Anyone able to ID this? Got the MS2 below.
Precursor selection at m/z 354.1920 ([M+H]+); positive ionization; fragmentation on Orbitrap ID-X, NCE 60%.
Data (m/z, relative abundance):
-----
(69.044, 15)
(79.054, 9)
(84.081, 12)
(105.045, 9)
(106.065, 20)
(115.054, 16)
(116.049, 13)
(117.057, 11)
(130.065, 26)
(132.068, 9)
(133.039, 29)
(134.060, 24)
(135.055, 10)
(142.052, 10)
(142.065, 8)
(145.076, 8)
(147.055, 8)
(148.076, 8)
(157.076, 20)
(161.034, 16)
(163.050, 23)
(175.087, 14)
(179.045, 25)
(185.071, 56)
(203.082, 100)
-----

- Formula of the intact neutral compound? C19H23N5O2
- Candidate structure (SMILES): Cc1cc(C(=O)N2CCCC(n3ccnc3)C2)c2c(C(C)C)noc2n1
